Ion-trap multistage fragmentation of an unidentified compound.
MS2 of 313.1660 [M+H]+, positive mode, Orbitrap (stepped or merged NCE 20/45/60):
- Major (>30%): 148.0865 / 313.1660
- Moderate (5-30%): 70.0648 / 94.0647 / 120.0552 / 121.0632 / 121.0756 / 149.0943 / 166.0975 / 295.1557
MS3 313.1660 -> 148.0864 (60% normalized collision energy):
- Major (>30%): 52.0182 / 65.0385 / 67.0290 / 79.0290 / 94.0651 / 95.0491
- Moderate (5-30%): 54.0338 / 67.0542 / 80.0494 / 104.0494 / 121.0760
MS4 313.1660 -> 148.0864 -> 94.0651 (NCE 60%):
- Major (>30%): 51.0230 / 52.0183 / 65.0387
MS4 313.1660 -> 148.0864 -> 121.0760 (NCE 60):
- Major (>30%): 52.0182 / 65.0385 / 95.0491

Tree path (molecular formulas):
C17H21N4O2+ -(C9H11NO2)-> C8H10N3+ -(C2H2N2)-> C6H8N+
C17H21N4O2+ -(C9H11NO2)-> C8H10N3+ -(CHN)-> C7H9N2+
Molecular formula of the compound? C17H20N4O2. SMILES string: CCOc1ccc(NC(=O)c2cncc(N3CCCC3)n2)cc1.
